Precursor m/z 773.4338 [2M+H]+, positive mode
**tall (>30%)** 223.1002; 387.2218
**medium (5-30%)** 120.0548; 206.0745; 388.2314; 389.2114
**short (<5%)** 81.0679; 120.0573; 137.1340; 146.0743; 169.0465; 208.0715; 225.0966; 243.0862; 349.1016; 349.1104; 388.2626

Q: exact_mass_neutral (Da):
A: 386.2140
Q: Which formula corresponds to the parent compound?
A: C21H30N4OS
Q: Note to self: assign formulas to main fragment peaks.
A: 387.2218 C21H31N4OS+, 223.1002 C10H15N4S+, 206.0745 C10H12N3S+, 120.0548 C6H6N3+
Q: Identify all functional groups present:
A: amide, thioether, pyridine
Q: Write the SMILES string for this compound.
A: C1C(C(=O)NC(CCSC)c2nnc3ccccn23)CCC2CCCCC12
Q: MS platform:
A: Bruker timsTOF Pro 2
Q: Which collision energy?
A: 60 eV
Q: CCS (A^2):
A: 284.5
